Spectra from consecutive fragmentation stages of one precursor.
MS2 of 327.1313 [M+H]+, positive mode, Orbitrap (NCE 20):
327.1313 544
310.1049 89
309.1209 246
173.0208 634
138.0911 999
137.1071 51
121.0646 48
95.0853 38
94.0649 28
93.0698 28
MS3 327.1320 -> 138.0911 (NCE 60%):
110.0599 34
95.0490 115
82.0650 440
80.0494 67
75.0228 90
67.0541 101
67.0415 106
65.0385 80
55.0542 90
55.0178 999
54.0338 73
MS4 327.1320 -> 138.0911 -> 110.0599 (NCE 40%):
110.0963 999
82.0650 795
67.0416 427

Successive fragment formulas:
C16H18F3N2O2+ -(C8H6F3NO)-> C8H12NO+ -(C2H4)-> C6H8NO+
{"formula": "C16H17F3N2O2", "smiles": "O=C1CCC(NC(=O)c2cccc(C(F)F)c2F)C2(CCC2)N1"}
